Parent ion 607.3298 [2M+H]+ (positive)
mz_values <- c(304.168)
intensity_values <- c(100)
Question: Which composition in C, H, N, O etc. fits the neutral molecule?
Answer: C13H25N3O3S
Question: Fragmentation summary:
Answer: 304.168 C13H26N3O3S+
Question: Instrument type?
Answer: Bruker timsTOF Pro 2
Question: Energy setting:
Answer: 20 eV
Question: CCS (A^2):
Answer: 235.6
